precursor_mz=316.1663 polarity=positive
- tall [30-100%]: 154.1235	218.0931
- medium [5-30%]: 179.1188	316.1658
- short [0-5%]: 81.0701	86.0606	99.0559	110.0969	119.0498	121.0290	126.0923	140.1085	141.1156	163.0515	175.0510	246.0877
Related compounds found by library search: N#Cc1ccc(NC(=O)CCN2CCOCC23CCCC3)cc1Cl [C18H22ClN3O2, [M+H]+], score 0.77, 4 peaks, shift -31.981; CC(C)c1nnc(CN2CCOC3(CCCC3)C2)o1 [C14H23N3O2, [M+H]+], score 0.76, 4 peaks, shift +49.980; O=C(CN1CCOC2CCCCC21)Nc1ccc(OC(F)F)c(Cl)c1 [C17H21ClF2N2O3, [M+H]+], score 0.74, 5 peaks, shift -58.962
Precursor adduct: [M+H-NH3]+
Formula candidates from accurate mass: C17H24N4O3 (+2.2 ppm), C13H28F3N2O2P (+4.6 ppm), C12H25ClN8O (+4.8 ppm), C12H24F4N4O2 (+6.1 ppm); 25 CHNOPSFCl formulas within 10 ppm
Provide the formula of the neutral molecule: C17H24N4O3
Calculated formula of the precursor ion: C17H22N3O3+
Which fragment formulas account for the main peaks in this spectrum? 246.0877 C12H12N3O3+; 218.0931 C11H12N3O2+; 179.1188 C10H15N2O+; 175.0510 C9H7N2O2+; 154.1235 C9H16NO+; 140.1085 C8H14NO+; 110.0969 C7H12N+
Assigned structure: NC(=O)C1CCCN1C1CCN(C(=O)c2cc(C)nc(O)c2)CC1
Which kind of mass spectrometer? Bruker timsTOF Pro 2
Energy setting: 20 eV
Collision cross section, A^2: 182.1
